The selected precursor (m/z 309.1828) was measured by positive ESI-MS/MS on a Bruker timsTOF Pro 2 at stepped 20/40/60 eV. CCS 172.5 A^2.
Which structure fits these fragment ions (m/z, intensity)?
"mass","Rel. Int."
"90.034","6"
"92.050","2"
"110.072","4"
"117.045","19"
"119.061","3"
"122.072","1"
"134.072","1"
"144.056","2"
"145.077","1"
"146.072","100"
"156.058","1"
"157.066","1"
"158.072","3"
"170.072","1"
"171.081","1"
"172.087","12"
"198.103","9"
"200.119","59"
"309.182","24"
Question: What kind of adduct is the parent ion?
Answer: [M+H]+
Question: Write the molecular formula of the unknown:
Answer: C17H20N6
Question: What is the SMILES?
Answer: c1(N(C)C2CCN(c3ccc(C)c(C#N)n3)CC2)cccnn1
